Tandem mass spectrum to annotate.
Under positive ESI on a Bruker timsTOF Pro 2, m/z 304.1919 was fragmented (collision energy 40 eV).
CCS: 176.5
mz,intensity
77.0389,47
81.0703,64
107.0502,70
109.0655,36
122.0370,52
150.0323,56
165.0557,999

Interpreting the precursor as [M+H-H2O]+ gives M = 304.1919 + 17.0033, i.e. 321.1952 Da.
Filtering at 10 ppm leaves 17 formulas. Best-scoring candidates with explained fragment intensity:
C11H27N7O2S +1.5 ppm, 96%
C18H27NO4 +3.7 ppm, 100%
C12H28N5O3P +6.9 ppm, 96%
Best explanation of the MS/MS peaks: C18H27NO4 (+3.7 ppm, RDBE 6).
My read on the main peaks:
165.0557 C9H9O3+, loss of C9H17N
122.0370 C7H6O2+, loss of C11H20NO
107.0502 C7H7O+, loss of C11H19NO2
81.0703 C6H9+, loss of C12H17NO3
77.0389 C6H5+, loss of C12H21NO3; phenyl
Give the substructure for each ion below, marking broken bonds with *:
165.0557 *C(=O)c1cc(OC)ccc1OC
81.0703 *C1CCCCC1
Assigned: N-(2-cyclohexyl-2-hydroxypropyl)-2,5-dimethoxybenzamide / C18H27NO4 / COc1ccc(OC)c(C(=O)NCC(C)(O)C2CCCCC2)c1
